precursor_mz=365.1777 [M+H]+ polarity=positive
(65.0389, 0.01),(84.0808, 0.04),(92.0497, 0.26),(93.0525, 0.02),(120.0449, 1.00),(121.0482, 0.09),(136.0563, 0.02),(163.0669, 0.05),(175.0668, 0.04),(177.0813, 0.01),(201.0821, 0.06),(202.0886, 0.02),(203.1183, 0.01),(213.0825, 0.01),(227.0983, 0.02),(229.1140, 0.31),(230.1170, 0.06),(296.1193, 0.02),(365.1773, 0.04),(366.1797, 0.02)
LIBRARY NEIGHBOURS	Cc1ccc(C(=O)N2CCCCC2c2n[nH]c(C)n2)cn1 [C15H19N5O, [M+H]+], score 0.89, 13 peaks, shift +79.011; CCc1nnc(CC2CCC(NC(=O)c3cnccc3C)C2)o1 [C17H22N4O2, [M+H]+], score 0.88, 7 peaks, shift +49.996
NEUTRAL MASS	364.1699
FORMULA	C21H21FN4O
FRAGMENTS	229.1140 C14H14FN2+, 120.0449 C7H6NO+, 92.0497 C6H6N+
SMILES	c1nc(C)ccc1C(=O)N1CCCCC1c1ncc(-c2cccc(F)c2)[nH]1
INSTRUMENT	Bruker timsTOF Pro 2
COLLISION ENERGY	40 eV
CCS	193.2
